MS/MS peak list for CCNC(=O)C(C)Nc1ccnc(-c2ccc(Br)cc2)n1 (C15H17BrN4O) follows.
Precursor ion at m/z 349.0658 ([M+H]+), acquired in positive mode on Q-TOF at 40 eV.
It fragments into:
mz,intensity
95.0611,3
232.9714,5
249.0024,11
249.9983,8
276.0132,100
